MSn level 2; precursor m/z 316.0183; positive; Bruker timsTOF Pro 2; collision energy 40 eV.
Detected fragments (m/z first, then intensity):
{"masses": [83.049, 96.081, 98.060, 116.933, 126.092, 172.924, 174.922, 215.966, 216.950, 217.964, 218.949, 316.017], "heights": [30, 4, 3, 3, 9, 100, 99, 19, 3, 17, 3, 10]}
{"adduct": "[M+H]+", "formula": "C12H14BrNO4", "groups": "amide, morpholine, furan, aryl bromide", "smiles": "O=C(c1cc(Br)co1)N1CCOCC12CCOC2", "name": "6-(4-bromofuran-2-carbonyl)-2,9-dioxa-6-azaspiro[4.5]decane"}
